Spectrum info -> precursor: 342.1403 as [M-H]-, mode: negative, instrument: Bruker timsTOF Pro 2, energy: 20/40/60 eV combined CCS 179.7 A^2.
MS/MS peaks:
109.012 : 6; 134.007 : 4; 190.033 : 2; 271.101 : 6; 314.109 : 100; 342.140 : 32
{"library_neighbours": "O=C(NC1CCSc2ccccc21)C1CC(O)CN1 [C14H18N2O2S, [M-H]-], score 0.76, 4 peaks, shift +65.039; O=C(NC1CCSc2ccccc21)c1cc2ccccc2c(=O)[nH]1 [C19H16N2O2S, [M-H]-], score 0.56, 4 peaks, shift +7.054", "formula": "C17H21N5OS", "smiles": "CN(Cc1nnc2n1CCC2)C(=O)NC1CCSc2ccccc21"}
